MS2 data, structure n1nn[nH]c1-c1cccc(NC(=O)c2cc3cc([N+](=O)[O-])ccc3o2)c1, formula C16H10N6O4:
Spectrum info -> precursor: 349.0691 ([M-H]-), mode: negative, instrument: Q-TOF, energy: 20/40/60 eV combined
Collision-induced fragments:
349.070 49
321.064 100
306.052 3
293.058 10
265.063 17
262.052 5
250.051 14
247.064 6
246.055 5
234.057 14
217.054 18
186.043 5
162.019 24
158.036 6
142.030 11
138.019 4
CCS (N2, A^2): 190.2
